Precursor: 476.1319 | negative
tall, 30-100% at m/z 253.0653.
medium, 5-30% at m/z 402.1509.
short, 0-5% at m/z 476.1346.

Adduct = [M-H]-
Formula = C22H27N3O5S2
Rdbe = 11
Smiles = c1cccc2c1N(CCCC)C(SCC(=O)NCc1cccc(OC)c1OC)=NS2(=O)=O
Instrument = Orbitrap ID-X
Collision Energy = NCE 15%
